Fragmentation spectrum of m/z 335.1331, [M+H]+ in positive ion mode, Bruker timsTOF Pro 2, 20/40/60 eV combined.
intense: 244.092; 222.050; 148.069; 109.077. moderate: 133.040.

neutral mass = 334.1264
formula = C16H19FN4OS
smiles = O=C(CCN1CCN(c2nccs2)CC1)Nc1ccc(F)cc1
